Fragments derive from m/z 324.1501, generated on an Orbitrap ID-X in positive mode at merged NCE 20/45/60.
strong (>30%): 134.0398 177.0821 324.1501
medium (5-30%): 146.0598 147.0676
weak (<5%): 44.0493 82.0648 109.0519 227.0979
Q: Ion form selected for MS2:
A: [M+H]+
Q: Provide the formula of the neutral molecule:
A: C19H18FN3O
Q: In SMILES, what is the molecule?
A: N#Cc1ccc(CN2CC3CC(C2)c2cccc(=O)n2C3)c(F)c1
